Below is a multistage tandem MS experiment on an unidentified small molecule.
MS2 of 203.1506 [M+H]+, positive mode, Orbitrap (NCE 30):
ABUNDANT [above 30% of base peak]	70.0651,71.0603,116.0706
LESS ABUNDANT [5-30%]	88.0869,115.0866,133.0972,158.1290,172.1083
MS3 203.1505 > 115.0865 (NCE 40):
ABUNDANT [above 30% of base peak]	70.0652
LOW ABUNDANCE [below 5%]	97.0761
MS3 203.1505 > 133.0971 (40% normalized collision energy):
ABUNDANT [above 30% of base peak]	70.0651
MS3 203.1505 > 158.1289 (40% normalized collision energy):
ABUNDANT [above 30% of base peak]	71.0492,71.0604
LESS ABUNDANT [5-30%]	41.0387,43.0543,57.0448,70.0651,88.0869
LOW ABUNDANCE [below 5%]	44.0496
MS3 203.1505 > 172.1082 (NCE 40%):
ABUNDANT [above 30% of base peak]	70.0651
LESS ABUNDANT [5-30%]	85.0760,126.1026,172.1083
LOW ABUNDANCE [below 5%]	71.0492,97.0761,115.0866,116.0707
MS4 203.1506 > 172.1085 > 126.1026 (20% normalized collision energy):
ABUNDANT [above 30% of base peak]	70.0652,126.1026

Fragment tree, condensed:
C8H19N4O2+ -(C3H8N2O)-> C5H11N2O+
C8H19N4O2+ -(C3H6N2)-> C5H13N2O2+
C8H19N4O2+ -(CH3NO)-> C7H16N3O+
C8H19N4O2+ -(CH5N)-> C7H14N3O2+ -(CH2O2)-> C6H12N3+
FORMULA: C8H18N4O2
SMILES: CN=C(NC)NCCCC(N)C(=O)O
NAME: Symmetric dimethylarginine
